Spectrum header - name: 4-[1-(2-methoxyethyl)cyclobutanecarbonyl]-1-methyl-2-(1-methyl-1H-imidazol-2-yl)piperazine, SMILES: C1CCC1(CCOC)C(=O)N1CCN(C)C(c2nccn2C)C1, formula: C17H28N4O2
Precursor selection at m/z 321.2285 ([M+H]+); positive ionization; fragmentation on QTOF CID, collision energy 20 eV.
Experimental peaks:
m/z 81.0702 ; intensité 2 | 83.0606 ; intensité 18 | 113.0972 ; intensité 8 | 141.0916 ; intensité 27 | 239.1760 ; intensité 71 | 321.2299 ; intensité 100.
